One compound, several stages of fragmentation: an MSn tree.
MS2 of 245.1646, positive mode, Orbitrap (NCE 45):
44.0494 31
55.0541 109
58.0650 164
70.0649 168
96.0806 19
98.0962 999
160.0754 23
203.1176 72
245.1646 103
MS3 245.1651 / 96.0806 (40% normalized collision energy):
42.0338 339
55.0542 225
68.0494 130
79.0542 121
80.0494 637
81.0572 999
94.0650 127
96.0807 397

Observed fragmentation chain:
C15H21N2O+, minus C9H11NO gives C6H10N+
adduct	[M+H]+
formula	C15H20N2O
smiles	C=CCCN1CC2CC(C1)c1cccc(=O)n1C2
name	Rhombifoline
